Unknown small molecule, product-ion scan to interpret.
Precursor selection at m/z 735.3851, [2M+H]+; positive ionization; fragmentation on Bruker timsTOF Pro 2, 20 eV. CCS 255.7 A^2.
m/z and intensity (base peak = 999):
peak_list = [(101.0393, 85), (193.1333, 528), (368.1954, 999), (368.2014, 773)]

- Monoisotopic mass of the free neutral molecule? 367.1896
- Formula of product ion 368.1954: C21H26N3O3+
- Write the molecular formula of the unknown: C21H25N3O3
- RDBE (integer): 11
- Suggested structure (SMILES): CN(C)C(=O)c1cccc(CCNC(=O)NC2c3ccccc3CC2O)c1
